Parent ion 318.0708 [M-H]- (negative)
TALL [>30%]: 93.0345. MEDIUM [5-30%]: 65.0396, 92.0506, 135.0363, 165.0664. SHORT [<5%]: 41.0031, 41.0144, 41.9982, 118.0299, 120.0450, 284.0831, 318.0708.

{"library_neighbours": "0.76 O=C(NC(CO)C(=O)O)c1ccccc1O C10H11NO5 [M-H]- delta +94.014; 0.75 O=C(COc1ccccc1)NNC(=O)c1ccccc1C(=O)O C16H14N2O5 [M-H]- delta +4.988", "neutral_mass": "319.0791", "candidate_formulas": "C13H16F2NO4P (-1.3 ppm), C15H14FN3O2S (-3.1 ppm), C9H22ClN3O3S2 (-3.2 ppm), C16H18NO2PS (-4.7 ppm), C10H17F3NO5P (-4.9 ppm); 33 CHNOPSFCl formulas within 5 ppm", "formula": "C15H14FN3O2S", "fragments": "165.0664 C8H9N2O2-, 93.0345 C6H5O-, 92.0506 C6H6N-, 65.0396 C5H5-, 41.9982 CNO-", "smiles": "O=C(COc1ccccc1)NNC(=S)Nc1ccc(F)cc1", "name": "N-(4-fluorophenyl)-2-(phenoxyacetyl)hydrazinecarbothioamide", "instrument": "Orbitrap ID-X, MSn scans merged into one pseudo-MS2", "collision_energy": "stepped or merged NCE 20/30/40/60"}
